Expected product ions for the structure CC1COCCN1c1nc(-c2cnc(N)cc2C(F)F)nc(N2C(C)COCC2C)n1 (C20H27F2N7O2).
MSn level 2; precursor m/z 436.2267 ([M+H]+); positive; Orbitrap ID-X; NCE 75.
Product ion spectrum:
             Peak m/z    Relative intensity
-------------------------------------------
             192.0682                   100
              69.0445                    86
             170.0527                    71
             238.0905                    62
             190.0522                    53
              83.0602                    50
             195.0479                    43
             172.0619                    41
              72.0441                    39
             225.0849                    37
              56.0493                    37
             376.1708                    35
             436.2277                    28
             148.0503                    28
             150.0463                    27
             252.1066                    24
             127.0865                    24
             125.0819                    24
             296.1313                    23
             168.0568                    22
